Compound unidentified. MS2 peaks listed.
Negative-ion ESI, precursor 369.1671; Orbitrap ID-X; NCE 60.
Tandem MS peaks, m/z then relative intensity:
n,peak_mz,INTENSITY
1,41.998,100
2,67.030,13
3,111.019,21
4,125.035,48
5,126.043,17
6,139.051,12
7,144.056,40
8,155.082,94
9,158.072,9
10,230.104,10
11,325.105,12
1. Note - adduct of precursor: [M-H]-
2. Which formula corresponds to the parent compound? C18H22N6O3
3. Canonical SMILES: CCC1(CC)NC(=O)N(CC(=O)NCc2ccnc(-n3ccnc3)c2)C1=O
